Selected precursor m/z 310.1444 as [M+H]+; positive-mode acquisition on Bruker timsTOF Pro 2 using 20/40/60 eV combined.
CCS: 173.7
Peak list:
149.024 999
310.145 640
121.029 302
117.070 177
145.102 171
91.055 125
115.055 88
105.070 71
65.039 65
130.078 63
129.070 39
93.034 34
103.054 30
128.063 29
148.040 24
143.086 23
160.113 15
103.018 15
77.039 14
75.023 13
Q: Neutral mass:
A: 309.1365
Q: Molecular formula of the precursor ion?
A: C19H20NO3+
Q: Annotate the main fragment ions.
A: 149.024 C8H5O3+; 145.102 C11H13+; 121.029 C7H5O2+; 117.070 C9H9+; 115.055 C9H7+; 105.070 C8H9+; 91.055 C7H7+; 65.039 C5H5+
Q: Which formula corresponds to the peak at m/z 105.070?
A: C8H9+
Q: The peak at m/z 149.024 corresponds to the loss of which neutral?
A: C11H15N
Q: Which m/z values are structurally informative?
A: 91.055 = benzyl/tropylium
Q: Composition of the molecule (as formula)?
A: C19H19NO3
Q: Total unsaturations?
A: 11
Q: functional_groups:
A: carboxylic acid, amide, benzene ring
Q: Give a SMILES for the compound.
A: CCC1c2ccccc2CCN1C(=O)c1cccc(C(=O)O)c1
